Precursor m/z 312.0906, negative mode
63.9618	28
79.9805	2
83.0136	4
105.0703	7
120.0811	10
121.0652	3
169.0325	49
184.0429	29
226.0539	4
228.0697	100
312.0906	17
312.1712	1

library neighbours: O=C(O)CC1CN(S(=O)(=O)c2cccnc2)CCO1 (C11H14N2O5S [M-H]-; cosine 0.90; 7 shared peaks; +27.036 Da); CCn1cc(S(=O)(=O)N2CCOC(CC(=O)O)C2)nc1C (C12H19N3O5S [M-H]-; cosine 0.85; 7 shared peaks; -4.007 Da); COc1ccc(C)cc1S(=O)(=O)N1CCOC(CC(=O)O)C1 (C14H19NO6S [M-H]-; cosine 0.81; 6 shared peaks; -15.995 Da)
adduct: [M-H]-
candidate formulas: C9H17ClF5N3O (-0.5 ppm), C14H19NO5S (-1.7 ppm), C15H20FNOS2 (+2.7 ppm), C10H13ClFN9 (+3.9 ppm), C14H17ClFN3O2 (-4.7 ppm); 20 CHNOPSFCl formulas within 5 ppm
formula: C14H19NO5S
fragments: 228.0697 C10H14NO3S-, 184.0429 C8H10NO2S-, 169.0325 C8H9O2S-, 105.0703 C8H9-, 63.9618 O2S-
smiles: Cc1ccc(S(=O)(=O)N2CCOC(CC(=O)O)C2)cc1C
instrument: Orbitrap ID-X
collision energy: stepped or merged NCE 20/30/45/60
